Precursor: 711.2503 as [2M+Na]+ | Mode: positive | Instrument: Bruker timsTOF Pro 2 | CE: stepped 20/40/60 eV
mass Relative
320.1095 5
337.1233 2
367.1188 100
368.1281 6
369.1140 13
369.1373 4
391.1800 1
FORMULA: C17H20N4O2S
